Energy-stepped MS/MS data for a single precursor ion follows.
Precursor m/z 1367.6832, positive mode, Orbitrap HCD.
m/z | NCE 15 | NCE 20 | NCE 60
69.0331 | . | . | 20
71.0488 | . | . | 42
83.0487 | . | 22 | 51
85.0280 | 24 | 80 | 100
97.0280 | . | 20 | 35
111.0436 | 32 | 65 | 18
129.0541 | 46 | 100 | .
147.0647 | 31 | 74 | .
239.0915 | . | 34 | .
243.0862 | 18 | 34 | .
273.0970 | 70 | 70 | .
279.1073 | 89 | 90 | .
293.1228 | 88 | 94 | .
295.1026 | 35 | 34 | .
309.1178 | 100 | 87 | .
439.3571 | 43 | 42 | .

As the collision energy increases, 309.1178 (C12H21O9+) gives way to 85.0280 (C4H5O2+) as the dominant ion.
- What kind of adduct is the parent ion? [M+H]+
- Give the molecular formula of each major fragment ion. 309.1178 C12H21O9+; 295.1026 C11H19O9+; 293.1228 C12H21O8+; 279.1073 C11H19O8+; 273.0970 C12H17O7+; 243.0862 C11H15O6+; 147.0647 C6H11O4+; 129.0541 C6H9O3+
- Formula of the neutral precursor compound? C65H106O30
- What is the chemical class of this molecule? Lipids and lipid-like molecules > Prenol lipids
- Classification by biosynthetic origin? Terpenoids / Triterpenoids / Oleanane triterpenoids
- Predicted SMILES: CC12CCC3C(C)(C)C(OC4OCC(OC5OC(CO)C(O)C(O)C5O)C(O)C4OC4OC(C)C(O)C(O)C4O)CCC3(C)C1CC=C1C3CC(C)(C)CCC3(C(=O)OC3OC(COC4OC(CO)C(OC5OC(C)C(O)C(O)C5O)C(O)C4O)C(O)C(O)C3O)CCC12C
- Assigned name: Hederacolchiside E
- Most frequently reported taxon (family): Araliaceae
